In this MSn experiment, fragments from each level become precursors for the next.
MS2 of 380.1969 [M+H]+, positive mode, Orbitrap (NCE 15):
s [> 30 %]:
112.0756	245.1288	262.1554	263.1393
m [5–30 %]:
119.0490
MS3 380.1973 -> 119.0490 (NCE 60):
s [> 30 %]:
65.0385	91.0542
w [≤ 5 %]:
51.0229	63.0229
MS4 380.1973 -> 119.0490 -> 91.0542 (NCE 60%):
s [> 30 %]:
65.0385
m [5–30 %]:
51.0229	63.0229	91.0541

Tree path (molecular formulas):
C22H26N3O3+ -(C14H19N3O2)-> C8H7O+ -(CO)-> C7H7+
Question: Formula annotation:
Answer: C22H25N3O3
Question: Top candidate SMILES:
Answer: O=C(NCc1ccccc1)C1CCN(C(=O)NC2COc3ccccc32)CC1
